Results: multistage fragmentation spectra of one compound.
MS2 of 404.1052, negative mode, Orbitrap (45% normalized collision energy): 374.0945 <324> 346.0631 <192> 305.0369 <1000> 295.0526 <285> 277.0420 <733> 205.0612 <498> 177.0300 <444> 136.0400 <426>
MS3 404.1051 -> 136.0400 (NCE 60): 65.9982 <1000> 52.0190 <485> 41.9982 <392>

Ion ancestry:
C19H16F2N3O5- -(C12H10F2N2O3)-> C7H6NO2-
Which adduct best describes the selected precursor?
[M-H]-
Q: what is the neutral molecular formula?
C19H17F2N3O5
Name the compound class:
Pyridinecarboxylic acids and derivatives
Annotation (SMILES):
CC1COC2Cn3cc(C(=O)NCc4ccc(F)cc4F)c(=O)c(O)c3C(=O)N12
Record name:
Cabotegravir
